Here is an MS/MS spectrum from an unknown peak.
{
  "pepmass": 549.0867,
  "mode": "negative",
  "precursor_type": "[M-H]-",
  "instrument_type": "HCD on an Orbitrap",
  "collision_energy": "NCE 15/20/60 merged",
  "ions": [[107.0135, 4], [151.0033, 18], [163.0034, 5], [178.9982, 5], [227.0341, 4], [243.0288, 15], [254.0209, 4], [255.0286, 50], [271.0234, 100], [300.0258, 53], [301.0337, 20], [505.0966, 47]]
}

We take [M-H]-, so the intact neutral weighs 549.0867 + 1.0073 = 550.0940 Da.
391 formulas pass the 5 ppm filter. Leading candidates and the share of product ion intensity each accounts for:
C21H22N6O8S2 -0.1 ppm, 100%
C23H25F3O8S2 -0.6 ppm, 100%
C24H22O15 -3.4 ppm, 100%
Tie-break: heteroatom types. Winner C24H22O15 (-3.4 ppm, RDBE 14); runner-up C21H22N6O8S2 needs more element kinds.
Breaking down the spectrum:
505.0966 C23H21O13-, loss of carbon dioxide (CO2)
301.0337 C15H9O7-, loss of C9H12O8
300.0258 C15H8O7-, loss of C9H13O8
271.0234 C14H7O6-, loss of C10H14O9
255.0286 C14H7O5-, loss of C10H14O10
254.0209 C14H6O5-, loss of C10H15O10
163.0034 C8H3O4-, loss of C16H18O11
151.0033 C7H3O4-, loss of C17H18O11; flavonoid A-ring RDA ion (1,3A-)
107.0135 C6H3O2-, loss of C18H18O13
What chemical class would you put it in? Phenylpropanoids and polyketides > Flavonoids > Flavonoid glycosides
Known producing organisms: Morus alba
The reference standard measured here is Quercetin 3-O-malonylglucoside, C24H22O15, O=C(O)CC(=O)OCC1OC(Oc2c(-c3ccc(O)c(O)c3)oc3cc(O)cc(O)c3c2=O)C(O)C(O)C1O.
